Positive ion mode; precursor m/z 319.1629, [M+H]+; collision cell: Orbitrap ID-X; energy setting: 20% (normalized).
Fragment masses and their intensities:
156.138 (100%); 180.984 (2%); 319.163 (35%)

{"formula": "C15H21F3N2O2", "smiles": "COCCN1CCC(COc2cccc(C(F)(F)F)n2)CC1"}
